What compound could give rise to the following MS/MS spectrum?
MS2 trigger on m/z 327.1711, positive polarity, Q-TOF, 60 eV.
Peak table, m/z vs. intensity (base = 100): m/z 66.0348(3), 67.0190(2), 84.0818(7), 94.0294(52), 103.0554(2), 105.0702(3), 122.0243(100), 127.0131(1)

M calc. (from [M+H]+): 327.1711 - 1.0073 = 326.1638 Da
The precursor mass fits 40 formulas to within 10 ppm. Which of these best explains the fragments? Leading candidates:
C16H23FN2O4 -1.1 ppm, 100%
C19H22N2O3 +2.4 ppm, 100%
C13H23N6O2P +5.6 ppm, 100%
Equal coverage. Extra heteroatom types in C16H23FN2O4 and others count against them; C19H22N2O3 stands (+2.4 ppm, RDBE 10).
Formulas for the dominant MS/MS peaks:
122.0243 C6H4NO2+, loss of C13H19NO
105.0702 C8H9+, loss of C11H14N2O3
94.0294 C5H4NO+, loss of C14H19NO2
84.0818 C5H10N+, loss of C14H13NO3; tetrahydropyridinium (piperidine type)
Fragment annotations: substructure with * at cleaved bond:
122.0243 *C(=O)c1cccnc1O
105.0702 *CCc1ccccc1
94.0294 *c1cccnc1O
84.0818 *C1CCN(*)CC1
Answer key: 3-[4-(2-phenylethoxy)piperidine-1-carbonyl]pyridin-2-ol (C19H22N2O3); SMILES c1cnc(O)c(C(=O)N2CCC(OCCc3ccccc3)CC2)c1
